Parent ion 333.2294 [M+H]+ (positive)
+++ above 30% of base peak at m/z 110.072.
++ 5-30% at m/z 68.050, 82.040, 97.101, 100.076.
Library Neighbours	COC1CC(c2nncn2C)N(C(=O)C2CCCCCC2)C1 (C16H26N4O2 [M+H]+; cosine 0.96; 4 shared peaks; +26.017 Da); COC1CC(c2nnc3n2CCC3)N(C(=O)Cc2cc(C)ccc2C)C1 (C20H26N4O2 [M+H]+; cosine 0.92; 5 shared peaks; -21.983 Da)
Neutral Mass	332.2212
Formula	C18H28N4O2
Precursor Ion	C18H29N4O2+
Name	(2S,4R)-1-cycloheptanecarbonyl-4-methoxy-2-{5H,6H,7H-pyrrolo[2,1-c][1,2,4]triazol-3-yl}pyrrolidine
Smiles	COC1CC(c2nnc3n2CCC3)N(C(=O)C2CCCCCC2)C1
Instrument	Bruker timsTOF Pro 2
Collision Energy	60 eV
Ccs	185.5
